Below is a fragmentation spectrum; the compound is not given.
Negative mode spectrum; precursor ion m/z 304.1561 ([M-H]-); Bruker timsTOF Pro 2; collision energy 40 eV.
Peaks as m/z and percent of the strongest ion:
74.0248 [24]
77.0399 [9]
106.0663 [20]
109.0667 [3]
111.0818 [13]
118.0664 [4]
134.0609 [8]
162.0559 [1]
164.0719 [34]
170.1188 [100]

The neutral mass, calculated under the [M-H]- assumption, is 304.1561 + 1.0073 = 305.1634 Da.
How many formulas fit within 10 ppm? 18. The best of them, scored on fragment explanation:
C10H23N7O2S -0.1 ppm, 99%
C17H23NO4 +2.2 ppm, 100%
C11H24N5O3P +5.6 ppm, 99%
C10H20FN7O3 +7.2 ppm, 99%
Rather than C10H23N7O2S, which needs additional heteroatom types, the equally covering C17H23NO4 is selected (+2.2 ppm, RDBE 7).
Major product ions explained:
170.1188 C9H16NO2-, loss of C8H6O2
164.0719 C9H10NO2-, loss of C8H12O2
134.0609 C8H8NO-, loss of C9H14O3
111.0818 C7H11O-, loss of C10H11NO3
106.0663 C7H8N-, loss of C10H14O4
77.0399 C6H5-, loss of C11H17NO4
74.0248 C2H4NO2-, loss of C15H18O2
Substructures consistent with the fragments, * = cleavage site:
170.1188 *NC(=O)COC1CCCCC1C
164.0719 *OCC(=O)NCc1cccc(*)c1
111.0818 *OC1CCCCC1C
106.0663 *NCc1cccc(*)c1
Top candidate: 3-({2-[(2-methylcyclohexyl)oxy]acetamido}methyl)benzoic acid, C17H23NO4, SMILES C1CCC(C)C(OCC(=O)NCc2cccc(C(=O)O)c2)C1
